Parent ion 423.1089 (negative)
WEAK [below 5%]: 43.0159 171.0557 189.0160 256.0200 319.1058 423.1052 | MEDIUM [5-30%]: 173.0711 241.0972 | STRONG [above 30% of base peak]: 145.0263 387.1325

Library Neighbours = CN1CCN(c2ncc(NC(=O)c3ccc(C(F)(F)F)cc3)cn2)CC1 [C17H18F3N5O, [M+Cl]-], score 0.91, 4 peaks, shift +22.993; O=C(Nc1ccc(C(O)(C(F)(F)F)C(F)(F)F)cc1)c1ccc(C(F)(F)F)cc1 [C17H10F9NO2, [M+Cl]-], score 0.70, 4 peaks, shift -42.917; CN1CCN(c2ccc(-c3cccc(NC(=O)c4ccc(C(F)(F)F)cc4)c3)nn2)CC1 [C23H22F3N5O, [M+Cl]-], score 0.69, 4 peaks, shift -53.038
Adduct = [M+Cl]-
Candidate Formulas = C21H19F3N2O2 (-0.9 ppm), C12H22F2N4O8 (-2.8 ppm), C24H21FN2S (-3.7 ppm), C14H24F4N4S2 (+4.2 ppm); 63 CHNOPSFCl formulas within 5 ppm
Formula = C21H19F3N2O2
Smiles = O=C(Nc1ccc2c(c1)N(C(=O)C1CC1)CCC2)c1ccc(C(F)(F)F)cc1
Instrument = Orbitrap ID-X
Collision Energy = NCE 15/20/60 merged
